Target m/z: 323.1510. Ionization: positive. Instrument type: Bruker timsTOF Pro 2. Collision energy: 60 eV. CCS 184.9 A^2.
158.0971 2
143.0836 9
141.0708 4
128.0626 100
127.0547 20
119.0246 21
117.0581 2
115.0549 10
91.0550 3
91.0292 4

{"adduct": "[M+H]+", "formula": "C18H18N4O2", "fragments": "128.0626 C10H8+; 127.0547 C10H7+; 119.0246 C6H3N2O+", "name": "N-(6-carbamoylpyridin-3-yl)-2',3'-dihydro-1'H-spiro[cyclopropane-1,4'-isoquinoline]-2'-carboxamide", "smiles": "NC(=O)c1ccc(NC(=O)N2Cc3ccccc3C3(CC3)C2)cn1"}
